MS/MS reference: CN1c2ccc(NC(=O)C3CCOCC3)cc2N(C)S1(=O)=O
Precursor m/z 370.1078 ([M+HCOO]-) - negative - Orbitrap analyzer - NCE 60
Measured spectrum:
# S, above 30% of base peak
260.1410 [C14H18N3O2-]; 244.1096 [C13H14N3O2-]; 148.0881 [C8H10N3-]
# M, 5-30%
133.0646; 111.0452 [C6H7O2-]; 44.9979
# W, below 5%
230.1302 [C13H16N3O-]; 172.0518; 162.0674; 146.0725 [C8H8N3-]; 132.0567; 83.0501 [C5H7O-]
